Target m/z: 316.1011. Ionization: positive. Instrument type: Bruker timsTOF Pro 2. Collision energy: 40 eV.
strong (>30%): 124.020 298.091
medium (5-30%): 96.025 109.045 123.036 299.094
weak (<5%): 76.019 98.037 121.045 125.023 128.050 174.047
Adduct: [M+H]+
Neutral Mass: 315.0932
Precursor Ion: C15H12F2N5O+
Fragments: 298.091 C15H10F2N5+; 174.047 C9H5FN3+; 124.020 C6H3FNO+; 123.036 C6H4FN2+; 109.045 C7H6F+
Neutral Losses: H2O (water) to 298.091
Diagnostic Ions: 109.045 = fluorobenzyl
Formula: C15H11F2N5O
Rdbe: 12
Groups: amide, benzene ring, pyridine, aryl fluoride
Smiles: O=C(Nc1nnc(Cc2ccc(F)cc2)[nH]1)c1ccncc1F
Name: 3-fluoro-N-{5-[(4-fluorophenyl)methyl]-4H-1,2,4-triazol-3-yl}pyridine-4-carboxamide
